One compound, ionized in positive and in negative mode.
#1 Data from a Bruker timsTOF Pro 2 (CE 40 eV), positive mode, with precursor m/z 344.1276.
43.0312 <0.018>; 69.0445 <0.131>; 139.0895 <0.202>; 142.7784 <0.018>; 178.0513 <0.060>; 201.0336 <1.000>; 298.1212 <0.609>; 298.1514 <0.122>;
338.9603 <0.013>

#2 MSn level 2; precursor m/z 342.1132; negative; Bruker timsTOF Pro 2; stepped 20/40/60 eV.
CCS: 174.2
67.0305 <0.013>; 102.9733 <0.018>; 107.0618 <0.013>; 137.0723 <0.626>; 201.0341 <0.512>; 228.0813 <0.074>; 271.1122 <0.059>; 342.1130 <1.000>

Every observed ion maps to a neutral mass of 343.1203 from 344.1276 as [M+H]+, 343.1205 from 342.1132 as [M-H]-.
1. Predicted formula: C14H21N3O5S
2. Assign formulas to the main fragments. from the [M-H]- precursor, 271.1122 C12H19N2O3S-; 228.0813 C9H14N3O2S-; 201.0341 C7H9N2O3S-; 137.0723 C7H9N2O-
3. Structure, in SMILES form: CC1(C)CCN(S(=O)(=O)c2cnn(C3CCOC3)c2)C1C(=O)O
